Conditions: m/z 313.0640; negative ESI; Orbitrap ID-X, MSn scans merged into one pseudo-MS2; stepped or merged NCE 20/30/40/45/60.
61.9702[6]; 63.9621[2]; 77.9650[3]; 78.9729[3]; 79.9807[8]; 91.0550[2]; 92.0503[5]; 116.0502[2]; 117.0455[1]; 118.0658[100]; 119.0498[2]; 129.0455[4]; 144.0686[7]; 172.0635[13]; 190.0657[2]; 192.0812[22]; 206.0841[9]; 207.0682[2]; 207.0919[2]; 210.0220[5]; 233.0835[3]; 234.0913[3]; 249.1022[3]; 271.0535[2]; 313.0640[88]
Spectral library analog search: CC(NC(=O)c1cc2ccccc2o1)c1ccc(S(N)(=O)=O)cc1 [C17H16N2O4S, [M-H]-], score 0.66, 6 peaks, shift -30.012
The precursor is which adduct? [M-H]-
Candidate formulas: C10H17Cl2FN4O2 (+0.1 ppm), C14H16F2N2S2 (-3.2 ppm), C9H19N2O6PS (+3.6 ppm), C16H14N2O3S (-3.9 ppm), C14H8F2N6O (-4.7 ppm); 35 CHNOPSFCl formulas within 5 ppm
MolecularFormula: C16H14N2O3S
Sum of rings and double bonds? 11
What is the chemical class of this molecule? Benzenesulfonamides
Translate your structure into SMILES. Cc1onc(-c2ccccc2)c1-c1ccc(S(N)(=O)=O)cc1
Name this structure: Valdecoxib
